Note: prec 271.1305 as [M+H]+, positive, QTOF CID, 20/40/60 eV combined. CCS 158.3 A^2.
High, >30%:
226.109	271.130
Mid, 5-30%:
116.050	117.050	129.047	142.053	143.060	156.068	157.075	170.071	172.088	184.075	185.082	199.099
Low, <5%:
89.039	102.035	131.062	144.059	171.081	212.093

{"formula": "C13H14N6O", "neutral_losses": "CH3NO (formamide (or NH3 + CO)) to 226.109", "groups": "amide, benzene ring", "smiles": "Cc1nnc2c3ccccc3c(N(C)CC(N)=O)nn12"}
